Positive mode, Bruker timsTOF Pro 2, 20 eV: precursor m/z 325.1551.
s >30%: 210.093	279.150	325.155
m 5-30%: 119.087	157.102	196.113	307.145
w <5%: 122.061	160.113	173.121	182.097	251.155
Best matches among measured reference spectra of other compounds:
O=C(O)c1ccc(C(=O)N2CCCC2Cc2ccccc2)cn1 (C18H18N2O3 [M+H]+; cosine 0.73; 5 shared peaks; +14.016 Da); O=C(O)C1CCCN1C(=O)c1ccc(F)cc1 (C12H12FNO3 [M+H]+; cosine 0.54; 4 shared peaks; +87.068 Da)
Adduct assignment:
[M+H]+
Which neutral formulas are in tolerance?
C12H26ClN4O2P (-1.1 ppm), C19H20N2O3 (+1.3 ppm), C14H21ClN6O (+4.0 ppm), C13H22F2N2O5 (-5.7 ppm), C12H25N2O6P (+8.6 ppm); 42 CHNOPSFCl formulas within 10 ppm
From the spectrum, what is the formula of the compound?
C19H20N2O3
Degrees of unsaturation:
11
Please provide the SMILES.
Cc1ccc(CN(C(=O)c2cc(C(=O)O)ccn2)C2CC2)cc1C
Compound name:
2-{cyclopropyl[(3,4-dimethylphenyl)methyl]carbamoyl}pyridine-4-carboxylic acid
